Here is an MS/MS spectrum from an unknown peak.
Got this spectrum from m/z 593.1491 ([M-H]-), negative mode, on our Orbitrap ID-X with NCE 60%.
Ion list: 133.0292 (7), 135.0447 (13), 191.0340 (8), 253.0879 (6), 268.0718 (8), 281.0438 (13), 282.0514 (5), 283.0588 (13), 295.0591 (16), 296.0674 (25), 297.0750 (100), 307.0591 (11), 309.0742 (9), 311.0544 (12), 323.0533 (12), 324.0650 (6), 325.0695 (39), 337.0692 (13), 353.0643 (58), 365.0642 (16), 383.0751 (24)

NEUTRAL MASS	594.1585
FRAGMENTS	383.0751 C20H15O8-, 365.0642 C20H13O7-, 353.0643 C19H13O7-, 325.0695 C18H13O6-, 297.0750 C17H13O5-, 296.0674 C17H12O5-, 295.0591 C17H11O5-, 281.0438 C16H9O5-
FORMULA	C27H30O15
NP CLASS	Shikimates and Phenylpropanoids > Isoflavonoids
SMILES	O=c1c(-c2ccc(O)cc2)coc2c(C3OC(CO)C(O)C(O)C3O)c(O)c(C3OC(CO)C(O)C(O)C3O)c(O)c12
NAME	Paniculatin
MAIN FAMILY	Rutaceae
